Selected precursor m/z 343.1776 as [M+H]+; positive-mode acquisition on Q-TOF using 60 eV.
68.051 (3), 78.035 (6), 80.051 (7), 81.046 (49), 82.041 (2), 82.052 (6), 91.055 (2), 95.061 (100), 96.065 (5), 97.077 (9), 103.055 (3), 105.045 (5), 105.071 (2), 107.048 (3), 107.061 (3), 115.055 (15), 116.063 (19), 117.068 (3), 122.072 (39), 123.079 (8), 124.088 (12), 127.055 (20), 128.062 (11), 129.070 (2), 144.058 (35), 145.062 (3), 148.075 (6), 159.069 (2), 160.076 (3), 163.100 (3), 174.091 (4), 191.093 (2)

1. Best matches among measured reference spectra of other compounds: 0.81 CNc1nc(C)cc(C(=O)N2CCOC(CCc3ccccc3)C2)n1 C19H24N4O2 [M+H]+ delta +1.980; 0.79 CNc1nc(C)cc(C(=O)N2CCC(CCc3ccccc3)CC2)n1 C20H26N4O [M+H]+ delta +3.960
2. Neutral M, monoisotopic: 342.1692
3. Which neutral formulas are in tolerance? C16H27N2O4P (-1.5 ppm), C10H24ClFN8O2 (+2.5 ppm), C17H30Cl2F2 (+3.1 ppm), C18H22N4O3 (+3.3 ppm), C9H27N8O2PS (-3.5 ppm); 47 CHNOPSFCl formulas within 10 ppm
4. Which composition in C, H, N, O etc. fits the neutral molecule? C18H22N4O3
5. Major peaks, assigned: 144.058 C8H6N3+, 127.055 C10H7+, 122.072 C6H8N3+, 116.063 C9H8+, 95.061 C5H7N2+
6. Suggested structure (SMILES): CNc1nc(C)cc(C(=O)N2CC(O)CC2c2cccc(OC)c2)n1
7. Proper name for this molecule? 5-(3-methoxyphenyl)-1-[6-methyl-2-(methylamino)pyrimidine-4-carbonyl]pyrrolidin-3-ol
